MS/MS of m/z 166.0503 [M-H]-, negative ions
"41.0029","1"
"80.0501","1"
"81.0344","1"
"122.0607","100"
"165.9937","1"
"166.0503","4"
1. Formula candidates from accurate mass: C6H11F2NS (-2.7 ppm), C8H9NO3 (-4.0 ppm)
2. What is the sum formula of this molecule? C8H9NO3
3. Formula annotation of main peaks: 122.0607 C7H8NO-
4. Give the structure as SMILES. Cc1cc(=O)[nH]c(C)c1C(=O)O
5. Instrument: Orbitrap ID-X
6. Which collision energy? NCE 20
